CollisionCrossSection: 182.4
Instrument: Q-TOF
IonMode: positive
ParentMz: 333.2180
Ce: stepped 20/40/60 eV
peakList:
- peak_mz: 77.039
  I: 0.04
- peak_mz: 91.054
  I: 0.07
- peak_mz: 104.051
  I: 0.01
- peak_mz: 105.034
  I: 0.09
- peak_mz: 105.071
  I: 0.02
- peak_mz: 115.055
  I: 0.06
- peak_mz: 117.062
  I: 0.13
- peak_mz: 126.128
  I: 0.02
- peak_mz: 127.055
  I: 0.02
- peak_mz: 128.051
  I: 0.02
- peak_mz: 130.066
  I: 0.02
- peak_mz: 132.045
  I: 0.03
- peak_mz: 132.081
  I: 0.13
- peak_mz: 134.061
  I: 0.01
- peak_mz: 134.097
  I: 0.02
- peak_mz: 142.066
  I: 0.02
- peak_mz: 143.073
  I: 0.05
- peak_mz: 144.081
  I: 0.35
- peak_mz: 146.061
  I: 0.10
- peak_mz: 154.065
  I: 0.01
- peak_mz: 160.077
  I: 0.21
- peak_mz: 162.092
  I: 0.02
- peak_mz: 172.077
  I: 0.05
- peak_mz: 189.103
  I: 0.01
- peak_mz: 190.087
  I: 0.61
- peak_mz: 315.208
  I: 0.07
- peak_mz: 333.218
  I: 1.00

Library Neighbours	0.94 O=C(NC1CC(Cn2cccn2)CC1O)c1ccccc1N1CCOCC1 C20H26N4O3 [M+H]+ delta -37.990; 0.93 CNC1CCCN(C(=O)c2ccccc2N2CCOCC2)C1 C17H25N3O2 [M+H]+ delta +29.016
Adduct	[M+H]+
Formula	C19H28N2O3
Rdbe	7
Smiles	O=C(NC(CCO)C1CCCC1)c1ccccc1N1CCOCC1
Name	N-(1-cyclopentyl-3-hydroxypropyl)-2-(morpholin-4-yl)benzamide
